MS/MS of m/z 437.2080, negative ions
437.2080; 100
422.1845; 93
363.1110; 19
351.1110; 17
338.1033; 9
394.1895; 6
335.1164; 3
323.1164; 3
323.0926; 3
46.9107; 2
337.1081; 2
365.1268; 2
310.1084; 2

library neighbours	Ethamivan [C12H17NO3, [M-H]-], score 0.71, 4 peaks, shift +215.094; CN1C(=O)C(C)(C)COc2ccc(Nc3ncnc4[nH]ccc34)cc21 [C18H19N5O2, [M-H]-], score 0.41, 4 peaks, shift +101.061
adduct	[M-H]-
neutral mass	438.2168
candidate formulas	C18H27F5N6O (-3.1 ppm), C26H26N6O (-3.5 ppm), C14H33ClF2N6O5 (-3.7 ppm); 66 CHNOPSFCl formulas within 5 ppm
formula	C26H26N6O
smiles	COc1ccc(-c2nc3ccc(-c4nc5ccc(N6CCN(C)CC6)cc5[nH]4)cc3[nH]2)cc1
instrument	Orbitrap ID-X, MSn scans merged into one pseudo-MS2
collision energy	merged NCE 20/40/45/60
